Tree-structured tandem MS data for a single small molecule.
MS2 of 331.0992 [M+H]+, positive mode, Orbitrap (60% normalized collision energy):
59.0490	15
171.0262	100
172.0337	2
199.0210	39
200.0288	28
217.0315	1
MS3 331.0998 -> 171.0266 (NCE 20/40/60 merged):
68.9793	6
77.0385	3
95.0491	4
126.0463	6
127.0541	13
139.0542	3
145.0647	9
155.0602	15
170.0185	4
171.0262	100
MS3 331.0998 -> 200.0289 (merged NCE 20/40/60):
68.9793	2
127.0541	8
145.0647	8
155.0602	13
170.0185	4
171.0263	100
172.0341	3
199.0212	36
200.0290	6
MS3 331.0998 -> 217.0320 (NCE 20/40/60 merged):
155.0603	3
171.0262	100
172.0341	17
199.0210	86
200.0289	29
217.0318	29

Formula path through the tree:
C18H19O4S+ -(C7H12O4)-> C11H7S+
C18H19O4S+ -(C6H11O3)-> C12H8OS+
C18H19O4S+ -(C6H10O2)-> C12H9O2S+
{"formula": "C18H18O4S", "name": "ethyl 2-methyl-2-[(5-oxidodibenzo[b,d]thien-4-yl)oxy]propanoate", "smiles": "CCOC(=O)C(C)(C)Oc1cccc2c3ccccc3[s+]([O-])c12"}
